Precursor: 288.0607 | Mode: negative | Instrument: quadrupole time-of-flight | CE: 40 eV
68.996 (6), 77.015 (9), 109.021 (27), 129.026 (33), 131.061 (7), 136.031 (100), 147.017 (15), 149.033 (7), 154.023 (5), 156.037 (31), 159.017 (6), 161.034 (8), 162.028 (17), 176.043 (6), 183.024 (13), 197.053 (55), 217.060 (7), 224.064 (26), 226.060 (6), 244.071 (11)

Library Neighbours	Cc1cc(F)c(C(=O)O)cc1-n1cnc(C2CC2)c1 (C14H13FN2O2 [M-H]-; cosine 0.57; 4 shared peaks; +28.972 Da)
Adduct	[M-H]-
Neutral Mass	289.0674
Formula	C11H10F3N3O3
Neutral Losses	CO2 (carbon dioxide) to 244.071
Rdbe	7
Groups	carboxylic acid, amide, pyrimidine, trifluoromethyl
Smiles	O=C(O)C1CC1C(=O)NCc1nccc(C(F)(F)F)n1
